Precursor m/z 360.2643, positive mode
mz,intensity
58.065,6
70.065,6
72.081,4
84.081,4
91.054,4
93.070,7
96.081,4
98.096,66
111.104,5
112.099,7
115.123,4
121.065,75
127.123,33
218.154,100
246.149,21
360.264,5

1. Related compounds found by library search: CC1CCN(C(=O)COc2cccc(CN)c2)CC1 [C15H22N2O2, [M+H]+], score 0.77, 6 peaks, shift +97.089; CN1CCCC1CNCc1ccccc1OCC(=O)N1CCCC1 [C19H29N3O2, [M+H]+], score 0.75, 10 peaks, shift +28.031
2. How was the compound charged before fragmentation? [M+H]+
3. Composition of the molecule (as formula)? C21H33N3O2
4. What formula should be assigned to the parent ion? C21H34N3O2+
5. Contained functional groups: amide; tertiary amine; benzene ring; piperidine; piperazine
6. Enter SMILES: Cc1ccccc1OCC(=O)N1CCC(CN2CCN(C)CC2C)CC1
7. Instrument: Orbitrap ID-X
8. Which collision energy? 45% (normalized)
